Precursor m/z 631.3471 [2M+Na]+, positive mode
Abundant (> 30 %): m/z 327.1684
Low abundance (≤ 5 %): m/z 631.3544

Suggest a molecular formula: C17H24N2O3. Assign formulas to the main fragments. 327.1684 C17H24N2NaO3+. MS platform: Bruker timsTOF Pro 2. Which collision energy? 20 eV. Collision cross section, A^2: 269.4.
